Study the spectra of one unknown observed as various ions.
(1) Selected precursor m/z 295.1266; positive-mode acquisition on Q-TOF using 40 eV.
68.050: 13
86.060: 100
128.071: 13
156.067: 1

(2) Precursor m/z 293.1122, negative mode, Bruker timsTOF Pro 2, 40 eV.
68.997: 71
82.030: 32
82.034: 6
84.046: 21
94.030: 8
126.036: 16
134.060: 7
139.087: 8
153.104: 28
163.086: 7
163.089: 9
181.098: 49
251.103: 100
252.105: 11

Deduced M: 294.1193 from 295.1266 as [M+H]+; 294.1195 from 293.1122 as [M-H]-.
FORMULA	C12H17F3N2O3
FRAGMENTS	from the [M-H]- precursor, 251.103 C10H14F3N2O2-, 181.098 C9H13N2O2-, 153.104 C8H13N2O-, 82.030 C4H4NO-, 68.997 CF3-
SMILES	CC(=O)N1CC(O)CC1C(=O)NC(C1CC1)C(F)(F)F
